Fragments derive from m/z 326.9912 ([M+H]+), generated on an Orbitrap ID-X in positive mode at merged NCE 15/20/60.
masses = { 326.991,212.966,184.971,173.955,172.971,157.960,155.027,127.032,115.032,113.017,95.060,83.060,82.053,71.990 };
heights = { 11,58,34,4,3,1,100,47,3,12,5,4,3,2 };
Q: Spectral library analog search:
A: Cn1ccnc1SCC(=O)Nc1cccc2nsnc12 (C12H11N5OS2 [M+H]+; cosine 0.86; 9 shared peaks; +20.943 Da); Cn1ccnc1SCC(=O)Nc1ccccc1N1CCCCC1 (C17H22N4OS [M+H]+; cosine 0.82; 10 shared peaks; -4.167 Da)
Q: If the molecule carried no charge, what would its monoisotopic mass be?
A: 325.9837
Q: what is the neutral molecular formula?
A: C11H11BrN4OS
Q: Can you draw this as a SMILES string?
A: Cn1ccnc1SCC(=O)Nc1ccc(Br)cn1
